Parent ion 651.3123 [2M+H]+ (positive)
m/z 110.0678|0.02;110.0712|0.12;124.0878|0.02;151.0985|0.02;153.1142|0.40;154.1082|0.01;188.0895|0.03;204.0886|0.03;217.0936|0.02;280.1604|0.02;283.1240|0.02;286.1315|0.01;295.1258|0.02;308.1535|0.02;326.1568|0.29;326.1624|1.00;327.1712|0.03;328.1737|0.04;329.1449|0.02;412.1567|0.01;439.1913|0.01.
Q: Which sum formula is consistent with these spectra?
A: C17H19N5O2
Q: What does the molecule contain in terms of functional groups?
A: amide, lactam, benzene ring
Q: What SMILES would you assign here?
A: CN(Cc1nnc2n1CCC2)C(=O)C1CC(=O)Nc2ccccc21
Q: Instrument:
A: Bruker timsTOF Pro 2
Q: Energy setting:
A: 20/40/60 eV combined
Q: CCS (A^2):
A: 245.1
